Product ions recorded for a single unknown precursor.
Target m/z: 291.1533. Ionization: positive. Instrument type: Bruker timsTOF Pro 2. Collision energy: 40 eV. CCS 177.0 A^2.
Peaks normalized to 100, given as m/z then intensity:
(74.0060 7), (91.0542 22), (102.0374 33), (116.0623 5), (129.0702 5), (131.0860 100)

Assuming [M+H]+, subtracting the adduct gives 291.1533 - 1.0073 = 290.1460 Da for the neutral.
The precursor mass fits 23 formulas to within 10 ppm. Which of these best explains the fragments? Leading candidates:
C16H22N2OS +2.5 ppm, 100%
C21H19F -3.6 ppm, 77%
C18H20F2O -7.6 ppm, 77%
C9H19FN8S +7.9 ppm, 100%
While C16H22N2OS and C9H19FN8S explain an equal share of the peaks, the assignment goes to C16H22N2OS (+2.5 ppm, RDBE 7).
Taking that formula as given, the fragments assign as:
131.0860 C10H11+, loss of C6H12N2OS
129.0702 C10H9+, loss of C6H14N2OS
116.0623 C9H8+, loss of C7H15N2OS
102.0374 C4H8NS+, loss of C12H15NO
91.0542 C7H7+, loss of C9H16N2OS; benzyl/tropylium
74.0060 C2H4NS+, loss of C14H19NO
The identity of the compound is C(C(=O)NC1CC(C)c2ccccc21)C1CSCCN1, formula C16H22N2OS.
